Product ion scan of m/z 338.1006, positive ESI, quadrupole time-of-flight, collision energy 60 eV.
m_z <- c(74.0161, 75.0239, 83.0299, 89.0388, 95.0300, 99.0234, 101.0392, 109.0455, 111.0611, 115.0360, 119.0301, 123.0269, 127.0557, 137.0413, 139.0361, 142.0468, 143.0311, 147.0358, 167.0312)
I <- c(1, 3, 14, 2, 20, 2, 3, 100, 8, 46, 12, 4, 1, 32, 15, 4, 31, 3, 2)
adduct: [M+H]+
candidate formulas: C13H20ClNO7 (+1.5 ppm), C17H14F3NO3 (+2.2 ppm), C14H16ClN5O3 (-2.5 ppm); 82 CHNOPSFCl formulas within 10 ppm
formula: C17H14F3NO3
fragments: 142.0468 C7H6F2N+, 115.0360 C6H5F2+
groups: carboxylic acid, amide, benzene ring, aryl fluoride
smiles: Cc1cc(F)cc(C(=O)NC(CC(=O)O)c2ccc(F)cc2F)c1
